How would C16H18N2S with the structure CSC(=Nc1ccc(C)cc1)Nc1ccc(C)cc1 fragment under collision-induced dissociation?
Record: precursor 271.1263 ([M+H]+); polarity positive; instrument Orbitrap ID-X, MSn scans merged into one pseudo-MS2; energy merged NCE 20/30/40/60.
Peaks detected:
strong (>30%): 164.0529 [C9H10NS+] 223.1231 [C15H15N2+] 91.0542 [C7H7+] 106.0651 [C7H8N+] 149.0294 [C8H7NS+] 271.1265 [C16H19N2S+] 79.0541 [C6H7+]
medium (5-30%): 65.0385 51.0229 148.0216 [C8H6NS+]
weak (<5%): 77.0385 [C6H5+] 117.0573 [C8H7N+] 119.0604
